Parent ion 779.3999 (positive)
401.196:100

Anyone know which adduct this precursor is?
[2M+Na]+
Formula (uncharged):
C22H26N4O2
Fragment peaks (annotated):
401.196 C22H26N4NaO2+
MS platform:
Bruker timsTOF Pro 2
Energy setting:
40 eV
CCS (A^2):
285.1
